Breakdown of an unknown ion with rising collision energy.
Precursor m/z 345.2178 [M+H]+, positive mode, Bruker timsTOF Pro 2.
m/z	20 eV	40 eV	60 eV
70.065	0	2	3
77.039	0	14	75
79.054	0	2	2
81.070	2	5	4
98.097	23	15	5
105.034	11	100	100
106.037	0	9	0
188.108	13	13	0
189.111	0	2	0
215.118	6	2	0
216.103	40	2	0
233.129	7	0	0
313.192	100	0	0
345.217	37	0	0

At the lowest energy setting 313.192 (C19H25N2O2+) is the base peak; at the highest, 105.034 (C7H5O+) is.
Fragment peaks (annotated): 313.192 C19H25N2O2+, 216.103 C13H14NO2+, 188.108 C12H14NO+, 105.034 C7H5O+, 98.097 C6H12N+, 77.039 C6H5+. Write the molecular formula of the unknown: C20H28N2O3. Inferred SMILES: COC1(C(C)NC(=O)C2CCN(C(=O)c3ccccc3)CC2)CCC1. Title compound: 1-benzoyl-N-[1-(1-methoxycyclobutyl)ethyl]piperidine-4-carboxamide.
